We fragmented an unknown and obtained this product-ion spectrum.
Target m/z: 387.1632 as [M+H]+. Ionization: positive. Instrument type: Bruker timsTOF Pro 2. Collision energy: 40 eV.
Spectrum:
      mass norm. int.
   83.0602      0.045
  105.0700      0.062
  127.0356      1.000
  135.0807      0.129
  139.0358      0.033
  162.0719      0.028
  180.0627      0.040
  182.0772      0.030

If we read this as [M+H]+, the neutral should be 387.1632 - 1.0073 = 386.1559 Da.
Of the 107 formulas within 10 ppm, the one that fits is C20H20F2N4O2 (+1.3 ppm, RDBE 12).
Interpretation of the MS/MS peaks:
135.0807 C9H11O+, loss of C11H10F2N4O
127.0356 C7H5F2+, loss of C13H16N4O2
105.0700 C8H9+, loss of C12H12F2N4O2
Suggested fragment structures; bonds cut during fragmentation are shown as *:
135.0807 *CCc1cccc(OC)c1
127.0356 *Cc1ccc(F)cc1F
105.0700 *CCc1cccc(*)c1
It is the C20H20F2N4O2 compound drawn as COc1cccc(CCNC(=O)c2nnn(Cc3ccc(F)cc3F)c2C)c1.
